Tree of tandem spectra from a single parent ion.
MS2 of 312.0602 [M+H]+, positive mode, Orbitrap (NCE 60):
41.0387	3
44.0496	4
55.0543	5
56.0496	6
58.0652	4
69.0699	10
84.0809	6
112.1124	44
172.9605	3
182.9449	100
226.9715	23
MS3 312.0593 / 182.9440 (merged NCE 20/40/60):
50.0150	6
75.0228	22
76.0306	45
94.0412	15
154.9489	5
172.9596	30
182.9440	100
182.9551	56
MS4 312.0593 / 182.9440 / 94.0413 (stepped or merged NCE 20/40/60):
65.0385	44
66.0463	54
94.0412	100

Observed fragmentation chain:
C14H19BrNO2+, minus C7H15NO gives C7H4BrO+
What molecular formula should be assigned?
C14H18BrNO2
Predicted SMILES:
O=C(OCCN1CCCCC1)c1ccc(Br)cc1
Substance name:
2-(piperidin-1-yl)ethyl 4-bromobenzoate
